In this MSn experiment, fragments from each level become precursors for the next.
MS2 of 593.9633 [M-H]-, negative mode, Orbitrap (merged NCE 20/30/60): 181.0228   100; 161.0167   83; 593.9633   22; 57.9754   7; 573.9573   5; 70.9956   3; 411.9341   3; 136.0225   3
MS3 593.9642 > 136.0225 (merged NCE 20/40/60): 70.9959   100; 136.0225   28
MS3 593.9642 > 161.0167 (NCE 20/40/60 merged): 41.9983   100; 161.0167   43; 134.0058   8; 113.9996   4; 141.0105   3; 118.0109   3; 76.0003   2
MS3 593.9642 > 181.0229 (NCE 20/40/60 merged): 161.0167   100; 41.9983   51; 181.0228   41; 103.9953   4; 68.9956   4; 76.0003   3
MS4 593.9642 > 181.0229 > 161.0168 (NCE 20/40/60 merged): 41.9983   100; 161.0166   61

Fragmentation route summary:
C20H13Cl3F6N3O3S- -(C13H7Cl3F6N2O3)-> C7H6NS-
C20H13Cl3F6N3O3S- -(C15H10Cl3F4NOS)-> C5H3F2N2O2-
C20H13Cl3F6N3O3S- -(C15H9Cl3F3NOS)-> C5H4F3N2O2- -(FH)-> C5H3F2N2O2-
- Anyone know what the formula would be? C20H14Cl3F6N3O3S
- What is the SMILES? C(NC(=O)c1sc(C2=NOC(c3cc(Cl)c(Cl)c(Cl)c3)(C(F)(F)F)C2)cc1C)C(=O)NCC(F)(F)F
- Name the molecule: Lotilaner
